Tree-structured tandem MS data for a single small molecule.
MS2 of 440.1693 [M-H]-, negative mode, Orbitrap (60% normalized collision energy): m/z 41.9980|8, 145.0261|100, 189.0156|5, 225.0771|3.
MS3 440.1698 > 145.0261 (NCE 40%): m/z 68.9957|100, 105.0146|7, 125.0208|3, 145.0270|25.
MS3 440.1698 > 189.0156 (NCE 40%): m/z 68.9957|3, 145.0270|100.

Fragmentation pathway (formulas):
C23H21F3N5O- -(C16H17N5O)-> C7H4F3-
{"formula": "C23H22F3N5O", "smiles": "c1cc(N2CCN(C)CC2)nnc1-c1cccc(NC(=O)c2ccc(C(F)(F)F)cc2)c1"}
